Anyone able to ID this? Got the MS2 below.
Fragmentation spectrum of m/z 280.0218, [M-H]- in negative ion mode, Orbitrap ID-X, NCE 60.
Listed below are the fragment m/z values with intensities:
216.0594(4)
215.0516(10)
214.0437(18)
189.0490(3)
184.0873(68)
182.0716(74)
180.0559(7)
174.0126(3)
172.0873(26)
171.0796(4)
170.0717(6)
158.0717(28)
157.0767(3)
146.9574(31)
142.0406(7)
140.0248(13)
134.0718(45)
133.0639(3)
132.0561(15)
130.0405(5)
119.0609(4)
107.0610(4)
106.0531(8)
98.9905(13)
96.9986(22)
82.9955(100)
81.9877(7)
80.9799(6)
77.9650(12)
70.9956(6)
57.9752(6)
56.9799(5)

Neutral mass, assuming [M-H]-: 280.0218 + 1.0073 = 281.0291 Da.
Mass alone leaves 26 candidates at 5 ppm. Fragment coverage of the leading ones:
C11H11N3O2S2 -0.7 ppm, 100%
C8H9F2N3O4S +3.2 ppm, 46%
C8H12FN3O3S2 -4.8 ppm, 51%
Taking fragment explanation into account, C11H11N3O2S2 ranks highest (-0.7 ppm; RDBE 8).
Product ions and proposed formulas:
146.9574 C4H3O2S2-, loss of C7H7N3
134.0718 C7H8N3-, loss of C4H2O2S2
132.0561 C7H6N3-, loss of C4H4O2S2
106.0531 C6H6N2-, loss of C5H4NO2S2
82.9955 C4H3S-, loss of C7H7N3O2S
81.9877 C4H2S-, loss of C7H8N3O2S
77.9650 NO2S-, loss of C11H10N2S
Solution: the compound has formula C11H11N3O2S2 and SMILES O=S(=O)(Nc1cnc(C2CC2)nc1)c1ccsc1.
